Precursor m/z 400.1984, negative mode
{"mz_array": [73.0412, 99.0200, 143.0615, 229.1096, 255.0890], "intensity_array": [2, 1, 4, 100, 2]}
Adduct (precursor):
[M+HCOO]-
Candidate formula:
C19H25N5O2
Molecule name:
2-[(cyclohexylcarbamoyl)amino]-N-{[4-(1H-pyrazol-5-yl)phenyl]methyl}acetamide
Assigned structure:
O=C(CNC(=O)NC1CCCCC1)NCc1ccc(-c2ccn[nH]2)cc1
Instrument:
Bruker timsTOF Pro 2
CE:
40 eV
Collision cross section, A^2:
189.2
